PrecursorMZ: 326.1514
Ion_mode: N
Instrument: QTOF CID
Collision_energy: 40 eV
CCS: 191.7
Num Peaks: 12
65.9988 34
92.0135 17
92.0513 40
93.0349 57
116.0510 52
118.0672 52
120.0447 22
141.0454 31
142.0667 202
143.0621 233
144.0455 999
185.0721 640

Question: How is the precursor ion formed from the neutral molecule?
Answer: [M-H]-
Question: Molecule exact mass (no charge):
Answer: 327.1583
Question: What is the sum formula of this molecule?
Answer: C18H21N3O3
Question: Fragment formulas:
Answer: 185.0721 C11H9N2O-, 142.0667 C10H8N-, 93.0349 C6H5O-, 92.0513 C6H6N-, 65.9988 C3NO-
Question: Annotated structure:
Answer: O=C(Nc1ccnc(Oc2ccccc2)c1)NC1CCC(O)CC1
